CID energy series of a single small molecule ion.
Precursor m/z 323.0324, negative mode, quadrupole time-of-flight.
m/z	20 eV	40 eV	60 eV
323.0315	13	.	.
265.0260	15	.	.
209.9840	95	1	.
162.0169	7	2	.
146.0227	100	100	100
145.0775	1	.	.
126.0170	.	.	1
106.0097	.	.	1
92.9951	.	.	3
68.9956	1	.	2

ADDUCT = [M-H]-
FRAGMENTS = 265.0260 C9H8F3N2O2S-; 209.9840 C6H3F3NO2S-; 146.0227 C6H3F3N-
FORMULA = C11H11F3N2O4S
SMILES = C=CCN(CC(=O)O)S(=O)(=O)c1cccnc1C(F)(F)F
